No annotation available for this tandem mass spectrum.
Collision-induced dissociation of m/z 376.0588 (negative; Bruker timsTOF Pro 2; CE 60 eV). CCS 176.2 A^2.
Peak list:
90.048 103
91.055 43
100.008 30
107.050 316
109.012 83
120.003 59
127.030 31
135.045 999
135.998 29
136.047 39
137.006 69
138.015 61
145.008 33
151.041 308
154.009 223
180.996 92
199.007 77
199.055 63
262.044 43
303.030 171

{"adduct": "[M-H]-", "formula": "C14H14F3N3O4S", "smiles": "CCn1ncc(NS(=O)(=O)c2ccc(C(=O)O)cc2C)c1C(F)(F)F"}
